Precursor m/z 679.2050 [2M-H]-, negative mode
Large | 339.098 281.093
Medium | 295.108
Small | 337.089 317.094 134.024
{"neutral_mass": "340.1059", "formula": "C18H16N2O5", "fragments": "339.098 C18H15N2O5-; 295.108 C17H15N2O3-; 281.093 C16H13N2O3-", "groups": "carboxylic acid, amide, lactam, benzene ring", "smiles": "O=C(O)COc1cccc(NC(=O)CN2Cc3ccccc3C2=O)c1", "instrument": "Bruker timsTOF Pro 2", "collision_energy": "40 eV", "ccs": "246.3"}
